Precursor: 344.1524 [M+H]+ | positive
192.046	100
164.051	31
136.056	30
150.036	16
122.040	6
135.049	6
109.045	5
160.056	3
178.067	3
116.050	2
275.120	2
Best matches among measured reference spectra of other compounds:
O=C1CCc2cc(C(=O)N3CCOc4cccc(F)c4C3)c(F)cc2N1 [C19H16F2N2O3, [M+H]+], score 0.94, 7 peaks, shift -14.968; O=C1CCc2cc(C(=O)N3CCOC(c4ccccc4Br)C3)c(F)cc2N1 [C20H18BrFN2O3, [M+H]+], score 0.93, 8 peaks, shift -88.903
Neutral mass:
343.1445
Formulas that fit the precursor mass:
C14H27F2NO2S2 (0.0 ppm), C17H18FN5O2 (+2.0 ppm), C9H19F6N5O2 (+2.4 ppm); 51 CHNOPSFCl formulas within 10 ppm
Molecular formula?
C17H18FN5O2
SMILES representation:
c1(C(=O)N2CCCC2Cn2ccnn2)cc2c(cc1F)NC(=O)CC2
Instrument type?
Bruker timsTOF Pro 2
Collision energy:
60 eV
Collision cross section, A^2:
184.8
